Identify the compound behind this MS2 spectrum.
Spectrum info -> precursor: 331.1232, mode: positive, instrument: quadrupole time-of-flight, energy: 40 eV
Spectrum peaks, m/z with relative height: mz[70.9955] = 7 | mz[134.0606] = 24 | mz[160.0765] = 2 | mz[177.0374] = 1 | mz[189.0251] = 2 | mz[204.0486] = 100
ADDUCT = [M+H]+
NEUTRAL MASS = 330.1150
PRECURSOR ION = C16H19N4O2S+
FORMULA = C16H18N4O2S
RDBE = 10
GROUPS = methoxy; tertiary amine; benzene ring; thiazole
SMILES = COc1cccc(-c2nc(CN(C)Cc3noc(C)n3)cs2)c1
NAME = {[2-(3-methoxyphenyl)-1,3-thiazol-4-yl]methyl}(methyl)[(5-methyl-1,2,4-oxadiazol-3-yl)methyl]amine
